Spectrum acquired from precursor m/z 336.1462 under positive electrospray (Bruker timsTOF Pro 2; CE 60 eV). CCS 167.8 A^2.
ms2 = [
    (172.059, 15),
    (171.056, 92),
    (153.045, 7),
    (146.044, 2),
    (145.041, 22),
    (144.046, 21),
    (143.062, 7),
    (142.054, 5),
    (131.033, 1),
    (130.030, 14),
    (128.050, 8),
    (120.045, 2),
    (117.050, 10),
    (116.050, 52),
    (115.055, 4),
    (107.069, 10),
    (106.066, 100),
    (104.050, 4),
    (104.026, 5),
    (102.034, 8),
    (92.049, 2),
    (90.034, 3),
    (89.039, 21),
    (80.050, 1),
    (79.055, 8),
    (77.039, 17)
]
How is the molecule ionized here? [M+H]+. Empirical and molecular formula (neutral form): C18H17N5O2. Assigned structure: C(=O)(NCc1ccc(NC(N)=O)cc1)c1ccccc1-n1cccn1.
